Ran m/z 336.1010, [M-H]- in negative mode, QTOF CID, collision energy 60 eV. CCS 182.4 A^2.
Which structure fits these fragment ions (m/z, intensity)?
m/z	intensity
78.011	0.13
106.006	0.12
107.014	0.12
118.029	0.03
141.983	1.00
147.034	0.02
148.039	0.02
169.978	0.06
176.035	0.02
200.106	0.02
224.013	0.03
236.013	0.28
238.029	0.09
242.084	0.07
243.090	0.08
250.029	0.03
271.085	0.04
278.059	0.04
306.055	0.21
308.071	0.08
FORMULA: C17H20ClNO4
SMILES: CCOc1cc(C(=O)N2CC3CC4CC3C2C4O)cc(Cl)c1O
